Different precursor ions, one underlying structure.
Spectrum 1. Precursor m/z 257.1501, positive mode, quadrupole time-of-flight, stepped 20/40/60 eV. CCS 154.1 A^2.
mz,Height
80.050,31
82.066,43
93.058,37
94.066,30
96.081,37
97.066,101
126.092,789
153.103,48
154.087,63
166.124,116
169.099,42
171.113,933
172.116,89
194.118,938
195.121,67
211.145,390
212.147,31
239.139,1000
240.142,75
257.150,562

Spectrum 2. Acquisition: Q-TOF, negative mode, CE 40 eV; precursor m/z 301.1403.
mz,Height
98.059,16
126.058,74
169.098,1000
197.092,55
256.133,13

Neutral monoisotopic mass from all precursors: 256.1428 from 257.1501 as [M+H]+, 256.1421 from 301.1403 as [M+HCOO]-.
formula: C12H20N2O4
fragments: from the [M+HCOO]- precursor, 197.092 C9H13N2O3-, 169.098 C8H13N2O2-, 126.058 C6H8NO2-
smiles: CC(C)(O)C(=O)N1CC2COCCC2(C(N)=O)C1
